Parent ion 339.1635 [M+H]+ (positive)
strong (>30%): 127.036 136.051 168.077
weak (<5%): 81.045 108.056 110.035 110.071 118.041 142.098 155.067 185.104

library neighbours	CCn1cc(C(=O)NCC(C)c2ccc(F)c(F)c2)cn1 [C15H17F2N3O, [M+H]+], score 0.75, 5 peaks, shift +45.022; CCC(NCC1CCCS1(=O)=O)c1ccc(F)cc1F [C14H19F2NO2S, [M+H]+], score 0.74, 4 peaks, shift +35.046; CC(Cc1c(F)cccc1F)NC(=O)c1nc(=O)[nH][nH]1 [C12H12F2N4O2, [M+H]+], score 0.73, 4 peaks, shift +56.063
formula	C16H20F2N4O2
fragments	185.104 C7H13N4O2+; 168.077 C7H10N3O2+; 127.036 C7H5F2+; 110.071 C5H8N3+
rdbe	8
smiles	CCC(NC(=O)Nc1ccn(CCOC)n1)c1cc(F)ccc1F
name	1-[1-(2,5-difluorophenyl)propyl]-3-[1-(2-methoxyethyl)-1H-pyrazol-3-yl]urea
instrument	Bruker timsTOF Pro 2
collision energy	40 eV
ccs	180.1
